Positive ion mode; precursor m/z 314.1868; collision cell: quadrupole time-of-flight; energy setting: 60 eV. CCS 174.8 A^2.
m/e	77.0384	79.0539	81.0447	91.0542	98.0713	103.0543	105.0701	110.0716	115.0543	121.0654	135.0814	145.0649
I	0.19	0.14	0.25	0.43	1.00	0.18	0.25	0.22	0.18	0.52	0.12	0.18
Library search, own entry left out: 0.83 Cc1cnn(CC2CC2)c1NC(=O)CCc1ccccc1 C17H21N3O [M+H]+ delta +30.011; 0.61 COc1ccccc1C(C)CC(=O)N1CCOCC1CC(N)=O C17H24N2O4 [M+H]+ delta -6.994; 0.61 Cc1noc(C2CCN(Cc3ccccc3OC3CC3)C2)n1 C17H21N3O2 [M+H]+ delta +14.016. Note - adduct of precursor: [M+H]+. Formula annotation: C18H23N3O2. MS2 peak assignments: 121.0654 C8H9O+; 98.0713 C4H8N3+; 91.0542 C7H7+. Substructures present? amide; methoxy; benzene ring; pyrazole. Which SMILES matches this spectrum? COc1cccc(CCC(=O)Nc2c(C)cnn2CC2CC2)c1. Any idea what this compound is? N-[1-(cyclopropylmethyl)-4-methyl-1H-pyrazol-5-yl]-3-(3-methoxyphenyl)propanamide.
